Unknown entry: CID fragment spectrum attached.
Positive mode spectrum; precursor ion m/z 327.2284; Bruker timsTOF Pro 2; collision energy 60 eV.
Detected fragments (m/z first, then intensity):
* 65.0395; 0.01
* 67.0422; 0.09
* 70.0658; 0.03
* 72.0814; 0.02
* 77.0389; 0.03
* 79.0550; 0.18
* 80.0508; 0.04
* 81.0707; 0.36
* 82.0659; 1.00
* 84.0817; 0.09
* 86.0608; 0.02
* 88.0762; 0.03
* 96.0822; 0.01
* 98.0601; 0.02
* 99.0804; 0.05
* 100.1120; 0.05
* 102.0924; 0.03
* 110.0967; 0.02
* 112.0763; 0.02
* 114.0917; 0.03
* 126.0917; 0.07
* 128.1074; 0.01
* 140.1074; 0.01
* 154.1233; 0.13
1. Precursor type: [M+H]+
2. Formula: C17H30N2O4
3. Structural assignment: CC1CN(C(=O)C(C)OCC2CCCCO2)CC2(CCNC2)O1
